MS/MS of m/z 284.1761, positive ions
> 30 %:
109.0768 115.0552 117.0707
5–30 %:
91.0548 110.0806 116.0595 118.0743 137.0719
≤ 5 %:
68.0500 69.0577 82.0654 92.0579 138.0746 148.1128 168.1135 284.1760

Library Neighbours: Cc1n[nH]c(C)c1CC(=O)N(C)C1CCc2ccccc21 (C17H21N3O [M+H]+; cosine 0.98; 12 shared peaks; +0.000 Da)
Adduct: [M+H]+
Formula: C17H21N3O
Fragments: 137.0719 C7H9N2O+, 117.0707 C9H9+, 115.0552 C9H7+, 109.0768 C6H9N2+, 91.0548 C7H7+
Diagnostic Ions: 91.0548 = benzyl/tropylium
Smiles: Cc1n[nH]c(C)c1CC(=O)N(C)C1Cc2ccccc2C1
Instrument: Bruker timsTOF Pro 2
Collision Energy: 40 eV
Ccs: 178.9
